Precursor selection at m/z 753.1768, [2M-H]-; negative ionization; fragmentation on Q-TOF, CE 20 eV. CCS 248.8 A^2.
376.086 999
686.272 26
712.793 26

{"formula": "C18H19NO6S", "fragments": "376.086 C18H18NO6S-"}
